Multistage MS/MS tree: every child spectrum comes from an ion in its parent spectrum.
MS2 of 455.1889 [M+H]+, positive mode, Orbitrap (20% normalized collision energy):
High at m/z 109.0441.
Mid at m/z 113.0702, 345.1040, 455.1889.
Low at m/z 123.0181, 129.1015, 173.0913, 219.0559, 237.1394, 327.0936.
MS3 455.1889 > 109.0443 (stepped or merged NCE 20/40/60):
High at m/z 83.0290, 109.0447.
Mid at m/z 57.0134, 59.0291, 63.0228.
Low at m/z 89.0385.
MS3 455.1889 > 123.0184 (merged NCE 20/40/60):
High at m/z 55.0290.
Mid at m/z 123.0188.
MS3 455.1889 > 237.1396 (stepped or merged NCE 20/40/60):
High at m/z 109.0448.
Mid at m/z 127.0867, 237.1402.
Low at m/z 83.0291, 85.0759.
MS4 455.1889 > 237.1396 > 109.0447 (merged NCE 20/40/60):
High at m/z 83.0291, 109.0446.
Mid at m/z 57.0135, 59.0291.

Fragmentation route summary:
C24H25F2N4O3+ -(C17H19FN4O3)-> C7H6F+
1. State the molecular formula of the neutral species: C24H24F2N4O3
2. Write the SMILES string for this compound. CC(=O)N1CCN(C(=O)c2cn(Cc3ccc(F)cc3)nc2OCc2ccc(F)cc2)CC1
